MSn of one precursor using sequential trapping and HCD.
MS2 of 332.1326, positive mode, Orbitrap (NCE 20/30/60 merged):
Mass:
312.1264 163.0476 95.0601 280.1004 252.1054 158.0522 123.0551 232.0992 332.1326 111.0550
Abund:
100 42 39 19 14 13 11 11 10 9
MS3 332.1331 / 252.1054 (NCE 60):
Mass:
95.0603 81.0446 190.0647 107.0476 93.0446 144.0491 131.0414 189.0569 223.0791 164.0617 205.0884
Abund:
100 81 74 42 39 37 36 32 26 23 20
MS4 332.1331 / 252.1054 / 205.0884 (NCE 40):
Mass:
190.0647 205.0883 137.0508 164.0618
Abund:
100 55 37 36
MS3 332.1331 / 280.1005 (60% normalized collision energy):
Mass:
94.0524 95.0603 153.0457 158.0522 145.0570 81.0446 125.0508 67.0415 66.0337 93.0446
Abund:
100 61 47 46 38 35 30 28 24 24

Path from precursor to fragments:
C13H17F3N5O2+, minus C2H5FO2 gives C11H12F2N5+, minus CH2FN gives C10H10FN4+
C13H17F3N5O2+, minus CH5FO gives C12H12F2N5O+
1. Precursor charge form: [M+H]+
2. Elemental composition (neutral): C13H16F3N5O2
3. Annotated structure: COC(C(=O)NCc1cc(C(F)(F)F)nn1C)c1cnn(C)c1
